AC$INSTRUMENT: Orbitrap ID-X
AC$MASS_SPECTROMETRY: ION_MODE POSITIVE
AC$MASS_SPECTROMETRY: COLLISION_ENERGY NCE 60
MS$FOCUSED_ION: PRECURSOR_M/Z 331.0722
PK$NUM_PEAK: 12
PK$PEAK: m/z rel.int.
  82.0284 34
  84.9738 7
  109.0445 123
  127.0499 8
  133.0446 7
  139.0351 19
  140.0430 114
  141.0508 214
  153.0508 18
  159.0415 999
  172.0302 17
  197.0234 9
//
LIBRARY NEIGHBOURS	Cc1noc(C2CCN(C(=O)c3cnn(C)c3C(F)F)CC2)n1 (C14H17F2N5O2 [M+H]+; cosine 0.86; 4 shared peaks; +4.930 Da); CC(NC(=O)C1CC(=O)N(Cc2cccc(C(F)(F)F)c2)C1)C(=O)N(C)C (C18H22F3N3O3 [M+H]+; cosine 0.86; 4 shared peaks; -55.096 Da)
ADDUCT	[M+H]+
NEUTRAL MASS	330.0650
FORMULA	C14H13F3N2O2S
SMILES	Cn1c(SCc2cccc(C(F)(F)F)c2)cc(=O)n(C)c1=O
